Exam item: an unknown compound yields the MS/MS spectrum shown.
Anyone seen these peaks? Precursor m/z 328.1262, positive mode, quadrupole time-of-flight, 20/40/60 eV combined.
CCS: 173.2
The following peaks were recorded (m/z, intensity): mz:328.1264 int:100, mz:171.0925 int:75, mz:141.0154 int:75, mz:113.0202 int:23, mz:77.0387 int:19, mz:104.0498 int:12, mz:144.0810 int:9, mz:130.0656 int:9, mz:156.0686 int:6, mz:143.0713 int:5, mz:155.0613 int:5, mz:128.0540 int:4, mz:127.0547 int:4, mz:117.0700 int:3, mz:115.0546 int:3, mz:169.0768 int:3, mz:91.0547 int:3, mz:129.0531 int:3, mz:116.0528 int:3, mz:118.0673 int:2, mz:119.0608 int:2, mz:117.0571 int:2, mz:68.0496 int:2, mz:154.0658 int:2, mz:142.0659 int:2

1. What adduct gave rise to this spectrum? [M+H]+
2. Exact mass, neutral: 327.1183
3. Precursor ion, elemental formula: C18H16F2N3O+
4. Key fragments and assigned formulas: 141.0154 C7H3F2O+; 113.0202 C6H3F2+; 77.0387 C6H5+
5. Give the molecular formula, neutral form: C18H15F2N3O
6. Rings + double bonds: 12
7. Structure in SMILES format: O=C(NCCc1cnn(-c2ccccc2)c1)c1cccc(F)c1F
8. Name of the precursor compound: 2,3-difluoro-N-[2-(1-phenyl-1H-pyrazol-4-yl)ethyl]benzamide
